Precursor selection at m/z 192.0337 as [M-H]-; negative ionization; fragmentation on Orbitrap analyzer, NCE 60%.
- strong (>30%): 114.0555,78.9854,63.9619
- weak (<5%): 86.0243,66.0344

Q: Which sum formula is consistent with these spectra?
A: C6H11NO4S
Q: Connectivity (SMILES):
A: CS(=O)(=O)N1CCCC1C(=O)O
